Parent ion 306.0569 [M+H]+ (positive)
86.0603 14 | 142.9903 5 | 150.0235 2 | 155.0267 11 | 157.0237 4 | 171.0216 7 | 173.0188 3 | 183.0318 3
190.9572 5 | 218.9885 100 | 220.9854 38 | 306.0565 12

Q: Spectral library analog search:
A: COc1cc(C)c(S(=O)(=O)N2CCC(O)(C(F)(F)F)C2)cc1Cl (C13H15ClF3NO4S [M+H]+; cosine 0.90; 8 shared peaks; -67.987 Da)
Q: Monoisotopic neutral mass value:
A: 305.0489
Q: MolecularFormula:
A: C12H16ClNO4S
Q: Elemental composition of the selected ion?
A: C12H17ClNO4S+
Q: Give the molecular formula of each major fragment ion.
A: 218.9885 C8H8ClO3S+; 190.9572 C6H4ClO3S+; 155.0267 C8H8ClO+; 86.0603 C4H8NO+
Q: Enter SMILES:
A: CCOc1cc(S(=O)(=O)N2CCOCC2)ccc1Cl
Q: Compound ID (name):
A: 4-(4-chloro-3-ethoxybenzenesulfonyl)morpholine
Q: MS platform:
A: Bruker timsTOF Pro 2
Q: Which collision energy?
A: 20 eV
Q: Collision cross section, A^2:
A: 165.6
